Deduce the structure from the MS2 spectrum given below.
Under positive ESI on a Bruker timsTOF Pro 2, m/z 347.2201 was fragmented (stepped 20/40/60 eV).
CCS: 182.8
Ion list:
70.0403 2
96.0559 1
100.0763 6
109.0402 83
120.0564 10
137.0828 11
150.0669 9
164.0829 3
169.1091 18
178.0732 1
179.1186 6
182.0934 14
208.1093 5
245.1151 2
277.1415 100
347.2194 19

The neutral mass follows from [M+H]+ as 347.2201 - 1.0073 = 346.2128 Da.
There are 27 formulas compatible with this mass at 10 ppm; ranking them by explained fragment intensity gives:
C17H26N6O2 +3.2 ppm, 100%
C14H27FN6O3 -0.1 ppm, 99%
C15H31N4O3P -1.6 ppm, 93%
C12H29F3N6S +0.5 ppm, 90%
C12H27ClN10 +5.6 ppm, 90%
Tie-break: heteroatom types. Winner C17H26N6O2 (+3.2 ppm, RDBE 8); runner-up C14H27FN6O3 needs more element kinds.
Reading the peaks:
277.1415 C12H17N6O2+, loss of C5H10
182.0934 C8H12N3O2+, loss of C9H15N3
179.1186 C10H15N2O+, loss of C7H12N4O
169.1091 C7H13N4O+, loss of C10H14N2O
150.0669 C7H8N3O+, loss of C10H19N3O
137.0828 C6H9N4+, loss of C11H18N2O2
120.0564 C6H6N3+, loss of C11H21N3O2
109.0402 C5H5N2O+, loss of C12H22N4O
100.0763 C5H10NO+, loss of C12H17N5O
Possible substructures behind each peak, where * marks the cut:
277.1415 *n1nc(C)cc1C(=O)N1CC(OC)CC1c1ncn[nH]1
179.1186 *C(=O)c1cc(C)nn1C(CC)CC
169.1091 *N1CC(OC)CC1c1ncn[nH]1
150.0669 *CC(CC(*)c1ncn[nH]1)OC
Formula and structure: C17H26N6O2; CCC(CC)n1nc(C)cc1C(=O)N1CC(OC)CC1c1ncn[nH]1
